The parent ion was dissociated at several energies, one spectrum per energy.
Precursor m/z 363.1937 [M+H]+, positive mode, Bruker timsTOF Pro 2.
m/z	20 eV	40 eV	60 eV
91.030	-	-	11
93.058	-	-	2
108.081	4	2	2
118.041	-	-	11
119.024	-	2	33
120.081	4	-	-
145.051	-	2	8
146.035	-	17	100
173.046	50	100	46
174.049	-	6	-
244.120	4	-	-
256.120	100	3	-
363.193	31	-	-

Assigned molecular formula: C20H22N6O
Assigned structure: Cc1cccc(NC2CCN(C(=O)c3ccc(-n4cncn4)nc3)CC2)c1
Proposed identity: N-(3-methylphenyl)-1-[6-(1H-1,2,4-triazol-1-yl)pyridine-3-carbonyl]piperidin-4-amine
